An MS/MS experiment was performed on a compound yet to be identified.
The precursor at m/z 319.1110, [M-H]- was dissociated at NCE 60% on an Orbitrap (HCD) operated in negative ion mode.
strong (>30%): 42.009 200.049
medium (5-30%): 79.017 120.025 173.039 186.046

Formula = C17H13FN6
Smiles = c1(-c2nnnn2-c2ccc(C)cc2)cn[nH]c1-c1ccc(F)cc1
Name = 5-[5-(4-fluorophenyl)-1H-pyrazol-4-yl]-1-(4-methylphenyl)-1H-tetraazole
